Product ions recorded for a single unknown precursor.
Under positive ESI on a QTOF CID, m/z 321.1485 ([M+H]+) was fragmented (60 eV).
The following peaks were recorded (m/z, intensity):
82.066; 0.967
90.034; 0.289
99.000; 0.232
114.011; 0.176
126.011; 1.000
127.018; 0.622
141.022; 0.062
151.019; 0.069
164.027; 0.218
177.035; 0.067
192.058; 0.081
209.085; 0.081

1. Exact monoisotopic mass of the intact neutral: 320.1404
2. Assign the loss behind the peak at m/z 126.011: C10H17N3O
3. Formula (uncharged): C16H21ClN4O
4. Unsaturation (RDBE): 8
5. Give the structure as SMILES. N(Cc1cc(Cl)ccn1)C1(c2noc(C(C)C)n2)CCCC1
